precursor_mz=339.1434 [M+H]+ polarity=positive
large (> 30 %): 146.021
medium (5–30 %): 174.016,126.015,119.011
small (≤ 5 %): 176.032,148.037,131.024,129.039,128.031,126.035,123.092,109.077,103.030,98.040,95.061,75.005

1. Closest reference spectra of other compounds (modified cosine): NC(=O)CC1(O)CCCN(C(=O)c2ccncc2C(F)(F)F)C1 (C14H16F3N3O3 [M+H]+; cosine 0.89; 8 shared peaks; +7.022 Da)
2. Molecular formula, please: C16H17F3N4O
3. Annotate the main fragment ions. 174.016 C7H3F3NO+, 146.021 C6H3F3N+, 131.024 C7H3N2O+, 126.015 C6H2F2N+, 109.077 C6H9N2+
4. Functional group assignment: amide, pyridine, piperidine, pyrazole, trifluoromethyl
5. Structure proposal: Cn1nccc1C1CCN(C(=O)c2cnccc2C(F)(F)F)CC1
6. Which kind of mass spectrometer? Bruker timsTOF Pro 2
7. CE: 60 eV
8. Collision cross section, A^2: 181.4
